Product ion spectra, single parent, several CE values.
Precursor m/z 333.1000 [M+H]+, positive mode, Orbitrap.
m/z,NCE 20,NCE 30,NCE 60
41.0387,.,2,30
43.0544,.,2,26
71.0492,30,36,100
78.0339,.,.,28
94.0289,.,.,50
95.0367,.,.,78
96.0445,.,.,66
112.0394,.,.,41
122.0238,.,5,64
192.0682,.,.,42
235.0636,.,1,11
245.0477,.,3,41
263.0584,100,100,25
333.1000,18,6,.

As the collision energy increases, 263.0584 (C13H12ClN2O2+) gives way to 71.0492 (C4H7O+) as the dominant ion.
{"fragments": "263.0584 C13H12ClN2O2+, 245.0477 C13H10ClN2O+, 235.0636 C12H12ClN2O+, 192.0682 C13H8N2+, 122.0238 C6H4NO2+, 96.0445 C5H6NO+, 94.0289 C5H4NO+, 78.0339 C5H4N+", "formula": "C17H17ClN2O3", "smiles": "Cc1ccc(Cl)cc1NC(=O)c1ccnc(OC2CCOC2)c1"}
